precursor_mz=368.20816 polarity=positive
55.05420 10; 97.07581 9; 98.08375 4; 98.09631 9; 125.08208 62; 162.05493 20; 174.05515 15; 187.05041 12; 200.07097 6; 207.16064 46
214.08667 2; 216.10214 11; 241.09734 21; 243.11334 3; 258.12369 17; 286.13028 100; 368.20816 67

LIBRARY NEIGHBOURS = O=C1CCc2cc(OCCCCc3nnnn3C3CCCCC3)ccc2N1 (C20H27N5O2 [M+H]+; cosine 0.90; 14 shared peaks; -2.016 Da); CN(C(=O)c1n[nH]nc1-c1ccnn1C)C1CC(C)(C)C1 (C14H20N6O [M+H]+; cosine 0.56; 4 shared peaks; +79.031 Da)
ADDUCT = [M+H]+
FORMULA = C20H25N5O2
FRAGMENTS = 286.13028 C14H16N5O2+; 207.16064 C11H19N4+; 174.05515 C10H8NO2+; 162.05493 C9H8NO2+; 125.08208 C5H9N4+
GROUPS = benzene ring, pyridine
SMILES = O=c1ccc2cc(OCCCCc3nnnn3C3CCCCC3)ccc2[nH]1
NAME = 3,4-Dehydro Cilostazol
INSTRUMENT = Orbitrap ID-X
COLLISION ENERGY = 20% (normalized)
